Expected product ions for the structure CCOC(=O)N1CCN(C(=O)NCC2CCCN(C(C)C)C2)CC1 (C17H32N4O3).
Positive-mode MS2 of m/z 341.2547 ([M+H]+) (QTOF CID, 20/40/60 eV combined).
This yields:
strong (>30%): 141.103 183.150 341.256
medium (5-30%): 96.081 98.097 113.072
weak (<5%): 70.066 71.061
Collision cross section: 175.2
